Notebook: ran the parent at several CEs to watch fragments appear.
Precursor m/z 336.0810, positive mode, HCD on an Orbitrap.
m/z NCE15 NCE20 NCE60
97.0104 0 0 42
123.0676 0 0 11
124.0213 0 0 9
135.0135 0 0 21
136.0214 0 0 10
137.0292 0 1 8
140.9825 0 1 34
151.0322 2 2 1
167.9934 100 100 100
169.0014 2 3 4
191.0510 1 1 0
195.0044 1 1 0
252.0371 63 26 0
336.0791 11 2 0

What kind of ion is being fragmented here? [M+H]+. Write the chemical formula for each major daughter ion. 252.0371 C9H10N5S2+; 167.9934 C7H6NS2+; 136.0214 C7H6NS+; 135.0135 C7H5NS+. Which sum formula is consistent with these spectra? C11H13N9S2. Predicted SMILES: Cn1nnnc1SCc1cccc(CSc2nnnn2C)n1.
